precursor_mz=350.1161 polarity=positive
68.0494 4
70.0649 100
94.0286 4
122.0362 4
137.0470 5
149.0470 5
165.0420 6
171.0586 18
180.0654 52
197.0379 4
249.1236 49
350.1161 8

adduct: [M+H]+
formula: C16H19N3O4S
diagnostic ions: 70.0649 = pyrrolinium (proline/pyrrolidine immonium)
smiles: COc1cc(NC(=O)N2CCC(Oc3nccs3)C2)cc(OC)c1
instrument: Orbitrap ID-X, MSn scans merged into one pseudo-MS2
collision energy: stepped or merged NCE 15/20/30/40/60
